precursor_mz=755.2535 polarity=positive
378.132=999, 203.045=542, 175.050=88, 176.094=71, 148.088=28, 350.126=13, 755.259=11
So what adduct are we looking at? [2M+H]+
Provide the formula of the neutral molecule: C18H15N7O3
What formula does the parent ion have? C36H31N14O6+
Which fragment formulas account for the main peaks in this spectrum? 378.132 C18H16N7O3+; 203.045 C10H7N2O3+; 176.094 C8H10N5+; 175.050 C9H7N2O2+
Does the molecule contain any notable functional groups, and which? amide, benzene ring, pyrimidine
Structure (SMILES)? Cc1ccc(NC(=O)Cn2c(=O)[nH]c3ccccc3c2=O)cc1-n1cnnn1
Compound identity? 2-(2,4-dioxo-1,2,3,4-tetrahydroquinazolin-3-yl)-N-[4-methyl-3-(1H-1,2,3,4-tetrazol-1-yl)phenyl]acetamide
Which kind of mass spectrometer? Bruker timsTOF Pro 2
Collision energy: 20 eV
Collision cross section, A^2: 251.8
